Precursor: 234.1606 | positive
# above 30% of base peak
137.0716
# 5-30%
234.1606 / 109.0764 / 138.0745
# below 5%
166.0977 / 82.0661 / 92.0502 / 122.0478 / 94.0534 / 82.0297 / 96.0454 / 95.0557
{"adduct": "[M+H-CH3OH]+", "neutral_mass": "265.1790", "candidate_formulas": "C7H23N9S (-0.7 ppm), C14H23N3O2 (+1.9 ppm), C12H28NO3P (-4.3 ppm), C9H24ClN7 (+5.2 ppm); 7 CHNOPSFCl formulas within 10 ppm", "formula": "C14H23N3O2", "fragments": "166.0977 C8H12N3O+, 137.0716 C7H9N2O+, 109.0764 C6H9N2+, 92.0502 C6H6N+, 82.0661 C5H8N+", "rdbe": "5", "smiles": "CC1(OC)CCN(C(=O)c2cn(C)nc2CC)CC1", "instrument": "Bruker timsTOF Pro 2", "collision_energy": "20/40/60 eV combined"}
